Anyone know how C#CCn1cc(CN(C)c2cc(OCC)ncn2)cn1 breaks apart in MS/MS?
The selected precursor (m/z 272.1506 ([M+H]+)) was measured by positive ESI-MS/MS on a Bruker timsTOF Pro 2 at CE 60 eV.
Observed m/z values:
<mz>81.045 82.029 90.033 91.042 92.050 93.045 95.024 117.045 118.053 119.061 124.051 126.066</mz>
<h>0.70 0.56 0.03 0.06 0.18 0.04 0.05 0.04 0.21 1.00 0.03 0.09</h>
<annotation>"C4H5N2+" "" "C6H4N+" "" "" "C5H5N2+" "C4H3N2O+" "C7H5N2+" "C7H6N2+" "C7H7N2+" "C5H6N3O+" "C5H8N3O+"</annotation>
